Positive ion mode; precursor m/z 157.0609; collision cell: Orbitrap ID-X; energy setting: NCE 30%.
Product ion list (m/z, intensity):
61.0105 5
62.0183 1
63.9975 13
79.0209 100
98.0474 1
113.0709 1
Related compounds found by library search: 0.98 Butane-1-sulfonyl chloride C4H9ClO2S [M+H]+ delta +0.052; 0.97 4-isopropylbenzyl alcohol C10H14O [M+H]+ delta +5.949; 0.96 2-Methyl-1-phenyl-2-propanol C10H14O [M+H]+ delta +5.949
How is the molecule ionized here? [M+H]+
Formula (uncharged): C6H8N2O3
